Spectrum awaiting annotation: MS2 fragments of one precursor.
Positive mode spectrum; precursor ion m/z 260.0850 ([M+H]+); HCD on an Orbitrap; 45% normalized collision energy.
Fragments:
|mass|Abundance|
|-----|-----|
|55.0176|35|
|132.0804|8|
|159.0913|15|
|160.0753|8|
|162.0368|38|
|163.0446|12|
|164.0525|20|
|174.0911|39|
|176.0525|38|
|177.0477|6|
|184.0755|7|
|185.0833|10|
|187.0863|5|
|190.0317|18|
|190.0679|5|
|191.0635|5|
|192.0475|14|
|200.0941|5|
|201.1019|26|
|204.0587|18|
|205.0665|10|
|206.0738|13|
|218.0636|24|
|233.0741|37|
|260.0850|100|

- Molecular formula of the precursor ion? C13H14N3OS+
- What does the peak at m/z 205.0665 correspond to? C10H11N3S+
- So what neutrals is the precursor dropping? CHN (hydrogen cyanide) to 233.0741
- What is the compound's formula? C13H13N3OS
- Write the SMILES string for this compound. CN1C(=O)CCc2cc(-c3csc(N)n3)ccc21
